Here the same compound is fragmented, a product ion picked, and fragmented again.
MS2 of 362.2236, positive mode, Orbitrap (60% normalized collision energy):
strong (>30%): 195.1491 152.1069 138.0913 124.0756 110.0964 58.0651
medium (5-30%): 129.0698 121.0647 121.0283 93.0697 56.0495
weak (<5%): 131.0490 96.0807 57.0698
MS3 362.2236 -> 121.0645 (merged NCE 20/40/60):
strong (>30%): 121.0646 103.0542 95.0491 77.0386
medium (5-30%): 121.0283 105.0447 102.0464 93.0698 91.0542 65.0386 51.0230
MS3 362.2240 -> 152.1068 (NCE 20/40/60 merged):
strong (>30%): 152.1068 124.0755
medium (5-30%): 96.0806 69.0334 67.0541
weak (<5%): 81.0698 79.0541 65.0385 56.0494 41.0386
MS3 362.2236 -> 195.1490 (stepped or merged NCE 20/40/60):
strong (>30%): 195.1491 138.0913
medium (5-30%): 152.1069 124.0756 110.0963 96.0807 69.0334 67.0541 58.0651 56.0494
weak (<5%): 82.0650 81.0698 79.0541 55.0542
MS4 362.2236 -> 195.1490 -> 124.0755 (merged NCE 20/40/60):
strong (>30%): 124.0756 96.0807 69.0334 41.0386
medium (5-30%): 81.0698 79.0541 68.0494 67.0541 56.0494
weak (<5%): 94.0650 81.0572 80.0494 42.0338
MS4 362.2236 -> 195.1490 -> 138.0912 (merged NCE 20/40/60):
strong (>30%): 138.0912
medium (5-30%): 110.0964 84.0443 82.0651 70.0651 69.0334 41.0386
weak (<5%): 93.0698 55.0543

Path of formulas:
C20H29FN3O2+ -(C12H20FN3O)-> C8H9O+
C20H29FN3O2+ -(C11H15FN2O)-> C9H14NO+
C20H29FN3O2+ -(C9H10FNO)-> C11H19N2O+ -(C4H9N)-> C7H10NO+
C20H29FN3O2+ -(C9H10FNO)-> C11H19N2O+ -(C3H7N)-> C8H12NO+
Q: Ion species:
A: [M+H]+
Q: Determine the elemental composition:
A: C20H28FN3O2
Q: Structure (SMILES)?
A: CC(C(=O)N(C)Cc1cccc(F)c1)N1CCC(N2CCCC2=O)CC1
